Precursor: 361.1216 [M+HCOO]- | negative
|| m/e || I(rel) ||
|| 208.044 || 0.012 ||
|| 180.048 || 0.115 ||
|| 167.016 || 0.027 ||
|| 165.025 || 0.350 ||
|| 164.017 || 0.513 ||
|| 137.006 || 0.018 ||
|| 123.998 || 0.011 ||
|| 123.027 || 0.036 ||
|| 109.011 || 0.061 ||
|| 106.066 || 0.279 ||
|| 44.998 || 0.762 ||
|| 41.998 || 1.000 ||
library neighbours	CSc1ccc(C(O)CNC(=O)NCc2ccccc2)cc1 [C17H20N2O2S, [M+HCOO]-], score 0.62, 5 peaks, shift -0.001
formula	C17H20N2O2S
fragments	180.048 C9H10NOS-, 165.025 C8H7NOS-, 164.017 C8H6NOS-, 106.066 C7H8N-, 41.998 CNO-
diagnostic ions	41.998 = cyanate
smiles	CSc1ccc(C(O)CNC(=O)Nc2ccccc2C)cc1
instrument	Orbitrap ID-X
collision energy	NCE 60%
